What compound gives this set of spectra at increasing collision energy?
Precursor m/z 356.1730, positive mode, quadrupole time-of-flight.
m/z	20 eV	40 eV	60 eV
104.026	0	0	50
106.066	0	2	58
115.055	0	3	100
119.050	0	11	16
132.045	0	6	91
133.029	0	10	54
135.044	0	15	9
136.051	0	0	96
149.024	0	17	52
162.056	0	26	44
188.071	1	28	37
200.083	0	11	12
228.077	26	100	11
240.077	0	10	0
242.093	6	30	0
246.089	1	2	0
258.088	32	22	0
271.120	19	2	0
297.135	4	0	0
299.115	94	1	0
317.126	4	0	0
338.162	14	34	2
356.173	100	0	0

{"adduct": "[M+H]+", "fragments": "338.162 C18H20N5O2+; 299.115 C15H15N4O3+; 271.120 C14H15N4O2+; 242.093 C13H12N3O2+; 228.077 C12H10N3O2+; 200.083 C11H10N3O+; 188.071 C11H10NO2+; 162.056 C9H8NO2+", "formula": "C18H21N5O3", "smiles": "CNC(=O)Cn1nc(NC(=O)c2cccc(C(=O)NC3CC3)c2)cc1C"}
